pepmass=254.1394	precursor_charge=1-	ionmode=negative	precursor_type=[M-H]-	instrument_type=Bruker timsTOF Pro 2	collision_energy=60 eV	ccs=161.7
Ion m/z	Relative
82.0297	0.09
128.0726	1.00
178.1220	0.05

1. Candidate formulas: C13H21NO4 (-1.5 ppm), C8H22ClN5O2 (+1.9 ppm), C14H22FNS (+3.8 ppm); 9 CHNOPSFCl formulas within 10 ppm
2. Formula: C13H21NO4
3. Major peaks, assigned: 178.1220 C11H16NO-, 128.0726 C6H10NO2-, 82.0297 C4H4NO-
4. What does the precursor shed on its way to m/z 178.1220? C2H4O3
5. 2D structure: O1CCC(C(=O)NC2CCC(C(=O)O)C2)CC1C
